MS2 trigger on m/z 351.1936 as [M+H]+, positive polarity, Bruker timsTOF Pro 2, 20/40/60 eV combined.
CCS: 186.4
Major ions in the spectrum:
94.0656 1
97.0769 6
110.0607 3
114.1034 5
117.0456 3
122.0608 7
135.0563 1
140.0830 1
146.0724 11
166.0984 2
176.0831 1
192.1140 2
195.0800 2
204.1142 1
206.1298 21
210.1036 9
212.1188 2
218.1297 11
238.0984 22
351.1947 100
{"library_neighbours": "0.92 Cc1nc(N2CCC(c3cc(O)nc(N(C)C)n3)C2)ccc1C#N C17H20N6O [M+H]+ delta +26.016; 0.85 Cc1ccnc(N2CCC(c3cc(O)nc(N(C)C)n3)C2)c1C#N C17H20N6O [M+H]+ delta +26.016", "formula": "C19H22N6O", "groups": "nitrile; pyridine; pyrrolidine; pyrimidine", "name": "6-{3-[6-hydroxy-2-(pyrrolidin-1-yl)pyrimidin-4-yl]pyrrolidin-1-yl}-2-methylpyridine-3-carbonitrile", "smiles": "Cc1nc(N2CCC(c3cc(O)nc(N4CCCC4)n3)C2)ccc1C#N"}
